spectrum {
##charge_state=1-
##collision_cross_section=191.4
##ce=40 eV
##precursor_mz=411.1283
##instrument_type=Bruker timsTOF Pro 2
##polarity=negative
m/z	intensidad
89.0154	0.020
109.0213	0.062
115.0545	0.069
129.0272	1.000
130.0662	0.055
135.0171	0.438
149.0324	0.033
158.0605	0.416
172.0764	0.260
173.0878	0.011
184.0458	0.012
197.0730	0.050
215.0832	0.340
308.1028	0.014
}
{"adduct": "[M+HCOO]-", "candidate_formulas": "C15H14N10O2 (-0.1 ppm), C13H22F4O7 (-0.2 ppm), C17H17F3N4O2 (-0.7 ppm), C14H23F5O3S (+3.5 ppm), C16H27ClO5S (+9.1 ppm); 102 CHNOPSFCl formulas within 10 ppm", "formula": "C17H17F3N4O2", "smiles": "FC(F)(F)c1ccn(CC(=O)N2Cc3ccccc3CC2C(=O)NC)n1", "name": "(3S)-N-methyl-2-{2-[3-(trifluoromethyl)-1H-pyrazol-1-yl]acetyl}-1,2,3,4-tetrahydroisoquinoline-3-carboxamide"}
